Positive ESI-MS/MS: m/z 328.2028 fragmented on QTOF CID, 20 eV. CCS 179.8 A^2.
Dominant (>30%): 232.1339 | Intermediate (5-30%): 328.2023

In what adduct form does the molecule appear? [M+H]+
Which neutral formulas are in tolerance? C10H27FN7O2P (+2.2 ppm), C19H25N3O2 (+2.6 ppm), C14H23F2N7 (-8.5 ppm); 28 CHNOPSFCl formulas within 10 ppm
Chemical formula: C19H25N3O2
Which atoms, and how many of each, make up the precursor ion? C19H26N3O2+
What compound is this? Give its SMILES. COc1cccc(C(=O)N2CCCCC2Cn2nc(C)cc2C)c1
